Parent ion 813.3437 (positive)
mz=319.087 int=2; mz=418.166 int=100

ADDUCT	[2M+Na]+
FORMULA	C18H23F2N5O3
PRECURSOR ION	C36H46F4N10NaO6+
RDBE	9
INSTRUMENT	Bruker timsTOF Pro 2
COLLISION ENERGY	40 eV
CCS	267.6
